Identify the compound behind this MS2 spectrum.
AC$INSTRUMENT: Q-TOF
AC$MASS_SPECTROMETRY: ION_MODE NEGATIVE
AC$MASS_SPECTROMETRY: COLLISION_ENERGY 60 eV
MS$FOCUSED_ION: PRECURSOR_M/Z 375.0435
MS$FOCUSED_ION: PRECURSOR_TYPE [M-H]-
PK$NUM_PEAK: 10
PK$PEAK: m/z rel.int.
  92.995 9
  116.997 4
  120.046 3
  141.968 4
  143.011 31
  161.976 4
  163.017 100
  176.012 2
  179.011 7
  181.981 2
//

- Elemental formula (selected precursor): C15H11F4N2O3S-
- what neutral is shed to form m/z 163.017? C8H8N2O3S
- What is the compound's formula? C15H12F4N2O3S
- Note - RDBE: 9
- SMILES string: C(NS(=O)(=O)c1ccc(F)c(C(F)(F)F)c1)c1ccc(C(N)=O)cc1
